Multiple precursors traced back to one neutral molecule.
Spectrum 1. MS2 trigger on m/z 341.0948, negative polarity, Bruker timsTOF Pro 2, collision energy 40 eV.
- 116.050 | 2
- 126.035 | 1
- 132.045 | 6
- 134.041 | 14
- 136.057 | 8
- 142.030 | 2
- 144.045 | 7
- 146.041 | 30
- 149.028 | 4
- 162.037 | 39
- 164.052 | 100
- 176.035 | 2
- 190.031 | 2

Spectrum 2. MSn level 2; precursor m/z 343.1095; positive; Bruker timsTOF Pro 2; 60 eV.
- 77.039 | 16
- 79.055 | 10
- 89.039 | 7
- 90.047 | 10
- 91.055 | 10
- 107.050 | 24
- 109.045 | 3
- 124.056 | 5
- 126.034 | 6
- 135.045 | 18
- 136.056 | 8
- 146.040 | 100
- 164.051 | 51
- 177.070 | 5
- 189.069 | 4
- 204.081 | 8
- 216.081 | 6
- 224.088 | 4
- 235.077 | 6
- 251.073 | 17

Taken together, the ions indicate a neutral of 342.1021 from 341.0948 as [M-H]-; 342.1022 from 343.1095 as [M+H]+.
What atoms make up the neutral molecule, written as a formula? C18H15FN2O4
Assigned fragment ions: from the [M+H]+ precursor, 164.051 C9H7FNO+; 146.040 C9H5FN+; 136.056 C8H7FN+; 135.045 C8H7O2+; 91.055 C7H7+
Any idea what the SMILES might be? O=C1CC(C(=O)NCc2cccc(C(=O)O)c2)c2ccc(F)cc2N1
